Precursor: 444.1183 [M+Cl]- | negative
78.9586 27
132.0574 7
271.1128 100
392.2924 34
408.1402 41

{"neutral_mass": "409.1489", "formula": "C24H21F2NO3", "class": "Lactams / Beta lactams", "name": "Ezetimibe", "smiles": "c1cc(O)ccc1C1C(CCC(O)c2ccc(F)cc2)C(=O)N1c1ccc(F)cc1", "instrument": "Orbitrap ID-X", "collision_energy": "merged NCE 15/20/60"}
